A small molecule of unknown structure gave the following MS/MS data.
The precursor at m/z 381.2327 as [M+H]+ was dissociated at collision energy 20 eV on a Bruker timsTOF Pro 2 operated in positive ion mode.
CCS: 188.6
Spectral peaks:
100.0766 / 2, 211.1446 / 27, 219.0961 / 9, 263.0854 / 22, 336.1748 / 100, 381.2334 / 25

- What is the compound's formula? C19H32N4O2S
- What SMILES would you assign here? CCN(CC)C(=O)N1CCCC(C(=O)NCC(c2cccs2)N(C)C)C1
